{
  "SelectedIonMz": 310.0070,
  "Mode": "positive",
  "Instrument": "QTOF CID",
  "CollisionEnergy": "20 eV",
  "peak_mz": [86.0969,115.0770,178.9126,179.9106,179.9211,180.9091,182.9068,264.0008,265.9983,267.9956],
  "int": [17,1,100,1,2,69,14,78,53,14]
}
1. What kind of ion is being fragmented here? [M+H]+
2. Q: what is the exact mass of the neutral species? 308.9993
3. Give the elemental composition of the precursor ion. C11H14Cl2NO3S+
4. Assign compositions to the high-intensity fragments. 264.0008 C10H12Cl2NOS+; 178.9126 C5HCl2OS+; 86.0969 C5H12N+
5. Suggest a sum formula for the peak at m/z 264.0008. C10H12Cl2NOS+
6. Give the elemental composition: C11H13Cl2NO3S
7. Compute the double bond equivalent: 5
8. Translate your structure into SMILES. CCCC(C)(NC(=O)c1cc(Cl)sc1Cl)C(=O)O
